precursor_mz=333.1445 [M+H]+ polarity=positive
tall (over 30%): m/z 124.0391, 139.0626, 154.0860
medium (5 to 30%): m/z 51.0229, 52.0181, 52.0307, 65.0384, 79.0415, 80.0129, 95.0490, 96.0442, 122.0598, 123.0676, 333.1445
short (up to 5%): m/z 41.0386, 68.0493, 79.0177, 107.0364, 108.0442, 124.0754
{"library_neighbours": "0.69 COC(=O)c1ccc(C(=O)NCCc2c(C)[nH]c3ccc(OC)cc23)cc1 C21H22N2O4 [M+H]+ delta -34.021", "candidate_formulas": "C17H20N2O5 (0.0 ppm), C14H24ClF3O3 (+1.9 ppm), C14H21FN2O6 (-3.4 ppm), C12H20F4N2O4 (+3.9 ppm); 31 CHNOPSFCl formulas within 5 ppm", "formula": "C17H20N2O5", "precursor_ion": "C17H21N2O5+", "class": "Benzenoids / Benzene and substituted derivatives", "smiles": "COc1ccc(NC(=O)Nc2ccc(OC)cc2OC)c(OC)c1", "name": "1,3-bis(2,4-dimethoxyphenyl)urea", "instrument": "Orbitrap ID-X, MSn scans merged into one pseudo-MS2", "collision_energy": "NCE 15/20/40/60 merged"}
